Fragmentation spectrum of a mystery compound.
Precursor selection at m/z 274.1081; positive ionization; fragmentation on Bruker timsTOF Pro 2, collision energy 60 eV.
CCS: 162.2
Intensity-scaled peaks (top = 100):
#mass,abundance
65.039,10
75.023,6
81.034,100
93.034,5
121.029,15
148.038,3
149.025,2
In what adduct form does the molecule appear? [M+H]+. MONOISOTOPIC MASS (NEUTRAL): 273.1001. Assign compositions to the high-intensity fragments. 121.029 C7H5O2+, 93.034 C6H5O+, 81.034 C5H5O+, 75.023 C6H3+, 65.039 C5H5+. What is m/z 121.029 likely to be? C7H5O2+. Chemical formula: C15H15NO4. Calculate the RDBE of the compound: 9. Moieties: carboxylic acid; amide; benzene ring; furan. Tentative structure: CCN(Cc1ccoc1)C(=O)c1cccc(C(=O)O)c1.
